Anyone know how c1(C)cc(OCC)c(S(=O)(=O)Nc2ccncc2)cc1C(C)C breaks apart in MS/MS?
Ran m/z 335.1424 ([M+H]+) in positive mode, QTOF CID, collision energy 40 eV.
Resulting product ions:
93.046 : 29
95.061 : 100
105.071 : 61
107.087 : 24
120.094 : 24
121.102 : 30
133.066 : 43
135.082 : 75
148.089 : 25
149.097 : 27
153.037 : 27
157.007 : 79
182.040 : 52
197.064 : 100
291.081 : 95
335.144 : 28
Ion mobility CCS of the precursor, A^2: 185.3
